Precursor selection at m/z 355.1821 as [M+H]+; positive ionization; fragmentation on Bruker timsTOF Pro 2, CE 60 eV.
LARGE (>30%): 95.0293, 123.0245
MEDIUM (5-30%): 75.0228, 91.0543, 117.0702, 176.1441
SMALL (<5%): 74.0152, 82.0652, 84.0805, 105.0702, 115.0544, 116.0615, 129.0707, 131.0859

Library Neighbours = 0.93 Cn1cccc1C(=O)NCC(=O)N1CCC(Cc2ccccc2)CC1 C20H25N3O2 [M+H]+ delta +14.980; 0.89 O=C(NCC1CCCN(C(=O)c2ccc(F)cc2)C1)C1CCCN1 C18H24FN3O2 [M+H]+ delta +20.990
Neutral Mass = 354.1744
Candidate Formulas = C12H26N4O8 (-0.7 ppm), C21H23FN2O2 (+1.3 ppm), C11H21F3N8O2 (+2.4 ppm), C20H28ClFO2 (-3.8 ppm), C16H26N4O3S (+6.4 ppm); 50 CHNOPSFCl formulas within 10 ppm
Formula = C21H23FN2O2
Fragments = 131.0859 C10H11+, 123.0245 C7H4FO+, 117.0702 C9H9+, 95.0293 C6H4F+, 91.0543 C7H7+, 75.0228 C6H3+, 74.0152 C6H2+
Smiles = O=C(NCC(=O)N1CCC(Cc2ccccc2)CC1)c1ccc(F)cc1
